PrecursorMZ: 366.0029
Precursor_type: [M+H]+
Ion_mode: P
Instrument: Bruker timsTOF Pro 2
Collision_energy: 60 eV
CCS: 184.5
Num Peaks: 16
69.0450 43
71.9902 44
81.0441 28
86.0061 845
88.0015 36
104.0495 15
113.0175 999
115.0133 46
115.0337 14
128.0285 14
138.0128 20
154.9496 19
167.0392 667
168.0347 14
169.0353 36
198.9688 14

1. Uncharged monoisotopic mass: 364.9946
2. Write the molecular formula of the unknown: C13H12BrN5OS
3. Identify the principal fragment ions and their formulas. 167.0392 C6H7N4S+
4. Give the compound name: N-(4-bromophenyl)-2-({6-methylimidazo[2,1-b][1,3,4]thiadiazol-2-yl}amino)acetamide
5. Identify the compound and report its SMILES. Cc1cn2nc(NCC(=O)Nc3ccc(Br)cc3)sc2n1
